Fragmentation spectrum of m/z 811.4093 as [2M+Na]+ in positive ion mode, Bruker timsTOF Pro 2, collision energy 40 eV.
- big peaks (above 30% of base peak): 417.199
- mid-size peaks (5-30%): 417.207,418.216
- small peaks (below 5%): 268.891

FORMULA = C21H26N6O2
